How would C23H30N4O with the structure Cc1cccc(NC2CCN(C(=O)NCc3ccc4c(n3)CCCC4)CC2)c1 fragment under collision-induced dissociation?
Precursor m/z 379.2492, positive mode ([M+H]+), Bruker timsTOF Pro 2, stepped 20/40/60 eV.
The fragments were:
{189.1029, 100%} C11H13N2O+
{146.0968, 72%} C10H12N+
{191.1548, 8%} C12H19N2+
{379.2502, 6%} C23H31N4O+
{105.0704, 3%} C8H9+
{131.0734, 3%} C9H9N+
{144.0811, 3%} C10H10N+
{84.0814, 3%} C5H10N+
